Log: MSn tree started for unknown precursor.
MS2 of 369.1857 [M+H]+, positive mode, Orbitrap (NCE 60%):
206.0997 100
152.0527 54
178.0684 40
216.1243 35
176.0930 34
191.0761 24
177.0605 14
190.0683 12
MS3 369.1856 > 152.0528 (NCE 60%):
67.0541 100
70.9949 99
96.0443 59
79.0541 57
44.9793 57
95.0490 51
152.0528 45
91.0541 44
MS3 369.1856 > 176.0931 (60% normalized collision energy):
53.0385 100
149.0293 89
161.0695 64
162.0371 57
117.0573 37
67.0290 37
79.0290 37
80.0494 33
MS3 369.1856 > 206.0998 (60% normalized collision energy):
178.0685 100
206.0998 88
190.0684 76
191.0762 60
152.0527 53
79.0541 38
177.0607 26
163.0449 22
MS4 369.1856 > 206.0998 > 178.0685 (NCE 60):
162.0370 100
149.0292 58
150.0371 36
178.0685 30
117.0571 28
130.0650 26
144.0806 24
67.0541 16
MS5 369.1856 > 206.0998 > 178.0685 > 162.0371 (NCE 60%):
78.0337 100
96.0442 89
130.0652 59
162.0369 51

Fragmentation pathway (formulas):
C19H25N6S+ -(C11H15N5)-> C8H10NS+
C19H25N6S+ -(C11H15NS)-> C8H10N5+
C19H25N6S+ -(C7H9N5)-> C12H16NS+ -(C2H4)-> C10H12NS+ -(CH4)-> C9H8NS+
Which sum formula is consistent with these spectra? C19H24N6S. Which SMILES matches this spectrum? CCc1cc(N2CCCC(c3nc4c(s3)CCCC4)C2)n2ncnc2n1.
